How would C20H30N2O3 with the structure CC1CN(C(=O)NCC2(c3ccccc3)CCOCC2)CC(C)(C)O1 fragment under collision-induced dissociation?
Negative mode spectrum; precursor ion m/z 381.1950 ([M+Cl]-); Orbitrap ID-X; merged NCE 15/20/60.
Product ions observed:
+++, above 30% of base peak at m/z 44.998, 61.988, 100.040 [C4H6NO2-], 170.082.
